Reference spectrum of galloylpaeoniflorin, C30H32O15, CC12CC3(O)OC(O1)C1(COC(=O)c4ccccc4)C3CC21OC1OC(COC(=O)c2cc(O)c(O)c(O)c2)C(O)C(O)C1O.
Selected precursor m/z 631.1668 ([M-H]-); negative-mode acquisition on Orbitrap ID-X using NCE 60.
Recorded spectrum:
moderate [5 to 30%]: 313.055 211.024 151.003 124.016 123.008
intense [over 30%]: 169.013 125.024 121.029
